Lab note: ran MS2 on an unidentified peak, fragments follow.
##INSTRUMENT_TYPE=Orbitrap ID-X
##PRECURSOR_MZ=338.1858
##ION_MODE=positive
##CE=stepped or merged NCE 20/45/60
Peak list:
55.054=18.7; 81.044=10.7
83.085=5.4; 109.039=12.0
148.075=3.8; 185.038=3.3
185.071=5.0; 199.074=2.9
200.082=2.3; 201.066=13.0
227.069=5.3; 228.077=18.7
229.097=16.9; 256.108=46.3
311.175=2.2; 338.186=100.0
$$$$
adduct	[M+H]+
neutral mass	337.1790
precursor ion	C20H24N3O2+
fragments	256.108 C14H14N3O2+; 228.077 C12H10N3O2+; 227.069 C12H9N3O2+; 83.085 C6H11+; 55.054 C4H7+
formula	C20H23N3O2
rdbe	11
groups	benzene ring, pyrazole
smiles	C1CCCC1Cn1ccn2nc(-c3ccc(OCC)cc3)cc2c1=O
